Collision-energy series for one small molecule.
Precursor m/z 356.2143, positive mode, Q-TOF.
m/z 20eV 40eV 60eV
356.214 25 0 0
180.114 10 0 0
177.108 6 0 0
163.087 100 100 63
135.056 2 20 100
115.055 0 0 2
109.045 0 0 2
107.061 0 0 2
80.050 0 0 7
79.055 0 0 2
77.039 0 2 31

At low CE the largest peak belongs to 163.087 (C9H11N2O+); by high CE, 135.056 (C7H7N2O+) is largest.
{"adduct": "[M+H]+", "fragments": "180.114 C9H14N3O+, 163.087 C9H11N2O+, 135.056 C7H7N2O+", "formula": "C21H26FN3O", "smiles": "CCn1nc(C(=O)NC2(C(C)(C)c3ccc(F)cc3)CC2)cc1C1CC1"}
